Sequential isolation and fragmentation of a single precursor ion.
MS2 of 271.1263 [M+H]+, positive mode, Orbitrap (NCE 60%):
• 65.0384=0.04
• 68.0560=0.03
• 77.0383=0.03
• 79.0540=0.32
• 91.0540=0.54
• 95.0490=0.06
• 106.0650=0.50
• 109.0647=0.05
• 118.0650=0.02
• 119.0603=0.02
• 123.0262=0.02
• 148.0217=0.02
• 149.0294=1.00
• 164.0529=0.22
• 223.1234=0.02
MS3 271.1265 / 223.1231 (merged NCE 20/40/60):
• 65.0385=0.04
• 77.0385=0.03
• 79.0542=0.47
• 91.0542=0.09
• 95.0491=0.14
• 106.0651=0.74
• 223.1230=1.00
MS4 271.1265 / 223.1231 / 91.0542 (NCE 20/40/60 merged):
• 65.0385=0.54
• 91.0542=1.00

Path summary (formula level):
C16H19N2S+, minus CH4S gives C15H15N2+, minus C8H8N2 gives C7H7+
{"formula": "C16H18N2S", "smiles": "CSC(=Nc1ccc(C)cc1)Nc1ccc(C)cc1"}
